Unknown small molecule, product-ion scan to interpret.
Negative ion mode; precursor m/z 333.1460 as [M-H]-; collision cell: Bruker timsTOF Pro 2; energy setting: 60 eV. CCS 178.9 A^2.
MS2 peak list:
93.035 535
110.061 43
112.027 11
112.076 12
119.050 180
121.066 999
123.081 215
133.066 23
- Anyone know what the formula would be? C17H22N2O5
- Structure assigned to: (2S,5S)-5-(methylcarbamoyl)-1-(4,5,6,7-tetrahydro-2-benzofuran-1-carbonyl)piperidine-2-carboxylic acid
- Deduced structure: N1(C(=O)c2occ3c2CCCC3)CC(C(=O)NC)CCC1C(=O)O
